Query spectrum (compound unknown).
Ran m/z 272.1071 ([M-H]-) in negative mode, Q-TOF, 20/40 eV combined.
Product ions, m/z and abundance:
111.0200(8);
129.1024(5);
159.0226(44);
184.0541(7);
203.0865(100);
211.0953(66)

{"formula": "C11H19N3O3S", "smiles": "CC(C)C(=O)NCCNC(=O)CN1CSCC1=O", "name": "2-methyl-N-{2-[2-(4-oxo-1,3-thiazolidin-3-yl)acetamido]ethyl}propanamide"}
